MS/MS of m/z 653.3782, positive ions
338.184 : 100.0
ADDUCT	[2M+Na]+
FORMULA	C18H25N3O2
FRAGMENTS	338.184 C18H25N3NaO2+
INSTRUMENT	Bruker timsTOF Pro 2
COLLISION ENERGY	40 eV
CCS	259.7
